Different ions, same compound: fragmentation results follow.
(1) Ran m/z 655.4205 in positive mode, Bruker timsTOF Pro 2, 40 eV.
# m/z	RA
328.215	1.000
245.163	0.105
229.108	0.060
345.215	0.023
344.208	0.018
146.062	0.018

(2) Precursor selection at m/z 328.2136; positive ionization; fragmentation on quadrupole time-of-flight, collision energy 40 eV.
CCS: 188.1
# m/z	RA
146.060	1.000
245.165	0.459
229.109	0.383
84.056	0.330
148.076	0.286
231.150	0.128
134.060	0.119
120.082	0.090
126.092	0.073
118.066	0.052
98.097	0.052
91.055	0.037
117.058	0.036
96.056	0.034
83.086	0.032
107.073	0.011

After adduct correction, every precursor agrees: 327.2066 from 655.4205 as [2M+H]+; 327.2063 from 328.2136 as [M+H]+.
Identify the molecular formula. C18H25N5O
Fragment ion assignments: from the [2M+H]+ precursor, 328.215 C18H26N5O+, 245.163 C15H21N2O+, 229.108 C12H13N4O+
Give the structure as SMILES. Cc1cc(C(=O)N2CCCC(C)C2)ccc1NCc1ncnn1C
